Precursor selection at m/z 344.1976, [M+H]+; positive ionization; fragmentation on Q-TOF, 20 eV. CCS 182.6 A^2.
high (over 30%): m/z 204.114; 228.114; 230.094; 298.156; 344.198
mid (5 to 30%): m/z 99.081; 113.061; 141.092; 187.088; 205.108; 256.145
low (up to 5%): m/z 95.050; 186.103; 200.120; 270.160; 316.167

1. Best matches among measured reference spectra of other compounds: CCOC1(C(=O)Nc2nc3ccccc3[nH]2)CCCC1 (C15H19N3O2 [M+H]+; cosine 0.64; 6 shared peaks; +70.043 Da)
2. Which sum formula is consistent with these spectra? C19H25N3O3
3. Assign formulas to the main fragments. 298.156 C17H20N3O2+, 256.145 C15H18N3O+, 230.094 C12H12N3O2+, 228.114 C13H14N3O+, 204.114 C11H14N3O+
4. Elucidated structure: CCOC1CC(Cc2nc(-c3cccc(NC(=O)C(C)C)c3)no2)C1
